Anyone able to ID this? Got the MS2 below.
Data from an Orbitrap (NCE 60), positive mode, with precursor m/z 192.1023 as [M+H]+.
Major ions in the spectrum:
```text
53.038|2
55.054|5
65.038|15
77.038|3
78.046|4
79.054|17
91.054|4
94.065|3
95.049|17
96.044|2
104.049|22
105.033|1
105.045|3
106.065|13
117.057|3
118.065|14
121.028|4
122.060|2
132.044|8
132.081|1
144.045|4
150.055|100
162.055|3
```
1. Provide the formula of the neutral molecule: C11H13NO2
2. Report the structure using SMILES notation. O=C(O)c1cccc(N2CCCC2)c1
